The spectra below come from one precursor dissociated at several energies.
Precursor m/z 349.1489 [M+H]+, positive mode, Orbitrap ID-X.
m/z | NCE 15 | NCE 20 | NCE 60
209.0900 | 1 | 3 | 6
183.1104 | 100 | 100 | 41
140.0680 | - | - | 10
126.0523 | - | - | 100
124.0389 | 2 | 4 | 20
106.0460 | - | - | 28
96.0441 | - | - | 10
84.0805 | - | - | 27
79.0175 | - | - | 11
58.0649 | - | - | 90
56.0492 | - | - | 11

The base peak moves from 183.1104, C7H14F3N2+, at the lowest energy to 126.0523, C4H7F3N+, at the highest.
Formula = C14H19F3N4O3
Smiles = CC1CN(C(=O)NCc2ccc(C(N)=O)o2)CCN1CC(F)(F)F
